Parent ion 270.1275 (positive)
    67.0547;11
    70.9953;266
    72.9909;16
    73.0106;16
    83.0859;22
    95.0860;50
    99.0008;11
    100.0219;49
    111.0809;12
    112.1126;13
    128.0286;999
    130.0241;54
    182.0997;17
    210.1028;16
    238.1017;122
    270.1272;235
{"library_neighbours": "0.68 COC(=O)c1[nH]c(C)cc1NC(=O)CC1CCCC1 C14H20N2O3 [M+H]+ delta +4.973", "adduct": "[M+H]+", "neutral_mass": "269.1198", "formula": "C12H19N3O2S", "fragments": "238.1017 C11H16N3OS+; 128.0286 C4H6N3S+; 95.0860 C7H11+", "smiles": "COC(=O)C1(CNCc2csnn2)CCCCC1", "instrument": "Bruker timsTOF Pro 2", "collision_energy": "stepped 20/40/60 eV", "ccs": "161.7"}
